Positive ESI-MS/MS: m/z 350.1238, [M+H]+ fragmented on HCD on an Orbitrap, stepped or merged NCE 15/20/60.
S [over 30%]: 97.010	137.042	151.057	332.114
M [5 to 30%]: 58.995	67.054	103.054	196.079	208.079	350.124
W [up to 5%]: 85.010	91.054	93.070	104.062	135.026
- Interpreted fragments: 332.114 C18H22NOS2+, 208.079 C11H14NOS+, 151.057 C9H11S+, 137.042 C8H9S+, 97.010 C5H5S+
- Chemical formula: C18H23NO2S2
- Note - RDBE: 8
- Annotated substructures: amide; alcohol; thiophene
- Structure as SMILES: C1CCCC1(C(=O)NCC(C)(O)Cc1ccsc1)c1cccs1
